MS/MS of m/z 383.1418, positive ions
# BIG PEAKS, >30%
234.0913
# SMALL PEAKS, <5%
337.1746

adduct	[M+H]+
candidate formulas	C17H26F3O2PS (+0.5 ppm), C11H26ClF2N4O4P (-0.8 ppm), C21H22N2O3S (-1.5 ppm), C22H23O4P (+3.0 ppm), C12H21F2N6O4P (+4.0 ppm); 63 CHNOPSFCl formulas within 5 ppm
formula	C21H22N2O3S
precursor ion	C21H23N2O3S+
smiles	CSCCC(NC(=O)c1ccc2ccn(Cc3ccccc3)c2c1)C(=O)O
instrument	Orbitrap ID-X
collision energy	NCE 15%
